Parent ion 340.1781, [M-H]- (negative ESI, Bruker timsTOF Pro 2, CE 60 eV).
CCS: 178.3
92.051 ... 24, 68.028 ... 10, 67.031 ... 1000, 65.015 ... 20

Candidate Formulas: C18H23N5O2 (+0.6 ppm), C18H31NOS2 (+2.0 ppm), C17H28ClN3O2 (-4.8 ppm), C15H29F2NO3S (+5.1 ppm); 30 CHNOPSFCl formulas within 10 ppm
Formula: C18H23N5O2
Fragments: 67.031 C3H3N2-
Smiles: C1CCC(C(=O)NCCn2cccn2)CN1C(=O)Nc1ccccc1
